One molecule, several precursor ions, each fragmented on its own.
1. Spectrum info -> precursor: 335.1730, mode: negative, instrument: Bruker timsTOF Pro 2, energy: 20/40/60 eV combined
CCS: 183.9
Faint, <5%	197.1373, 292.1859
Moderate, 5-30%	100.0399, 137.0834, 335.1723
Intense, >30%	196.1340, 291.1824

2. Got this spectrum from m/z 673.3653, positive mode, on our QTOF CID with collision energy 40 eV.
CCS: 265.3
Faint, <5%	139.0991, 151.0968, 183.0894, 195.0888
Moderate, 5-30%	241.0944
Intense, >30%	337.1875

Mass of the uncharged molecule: 336.1803 from 335.1730 as [M-H]-, 336.1790 from 673.3653 as [2M+H]+.
- What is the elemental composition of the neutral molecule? C16H24N4O4
- Formula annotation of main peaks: from the [M-H]- precursor, 291.1824 C15H23N4O2-; 196.1340 C11H18NO2-; 137.0834 C6H9N4-; 100.0399 C4H6NO2-
- Structure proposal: Cc1nnc2n1CC(C(=O)O)N(C(=O)COC1CCCCC1C)C2
